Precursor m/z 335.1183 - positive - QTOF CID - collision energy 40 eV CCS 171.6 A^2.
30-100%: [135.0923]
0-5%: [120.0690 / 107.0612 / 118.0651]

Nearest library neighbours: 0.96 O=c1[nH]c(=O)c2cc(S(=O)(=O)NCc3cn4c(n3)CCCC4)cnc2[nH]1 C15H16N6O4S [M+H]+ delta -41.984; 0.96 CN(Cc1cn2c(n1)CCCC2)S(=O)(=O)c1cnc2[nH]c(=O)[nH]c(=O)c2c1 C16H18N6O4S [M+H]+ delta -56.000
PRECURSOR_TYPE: [M+H]+
Suggest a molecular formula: C15H18N4O3S
Groups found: amide; sulfonamide; benzene ring; imidazole
SMILES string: NC(=O)c1cccc(S(=O)(=O)NCc2cn3c(n2)CCCC3)c1
